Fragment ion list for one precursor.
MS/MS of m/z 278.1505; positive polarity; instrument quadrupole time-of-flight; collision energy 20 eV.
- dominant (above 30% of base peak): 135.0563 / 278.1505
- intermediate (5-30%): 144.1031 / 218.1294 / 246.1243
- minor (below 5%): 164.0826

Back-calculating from [M+H]+, 278.1505 - 1.0073 yields a neutral mass of 277.1432 Da.
With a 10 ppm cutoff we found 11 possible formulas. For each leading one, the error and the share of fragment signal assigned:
C11H20FN3O4 -2.0 ppm, 43%
C14H19N3O3 +2.1 ppm, 100%
C8H20N7O2P +5.8 ppm, 45%
C12H16FN7 -6.8 ppm, 67%
The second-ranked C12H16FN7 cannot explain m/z 144.1031, whereas C14H19N3O3 assigns it as C7H14NO2+.
The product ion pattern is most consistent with C14H19N3O3 (mass error +2.1 ppm, RDBE 7).
The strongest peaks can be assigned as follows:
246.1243 C13H16N3O2+, loss of methanol (CH4O)
218.1294 C12H16N3O+, loss of C2H4O2
144.1031 C7H14NO2+, loss of C7H6N2O
135.0563 C7H7N2O+, loss of C7H13NO2
Cleavage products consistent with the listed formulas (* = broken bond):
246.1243 *C(=O)C1CCN(C(=O)c2cc(C3CC3)[nH]n2)CC1
218.1294 *C1CCN(C(=O)c2cc(C3CC3)[nH]n2)CC1
144.1031 *N1CCC(C(=O)OC)CC1
135.0563 *C(=O)c1cc(C2CC2)[nH]n1
We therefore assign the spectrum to COC(=O)C1CCN(C(=O)c2cc(C3CC3)[nH]n2)CC1, a compound of formula C14H19N3O3.
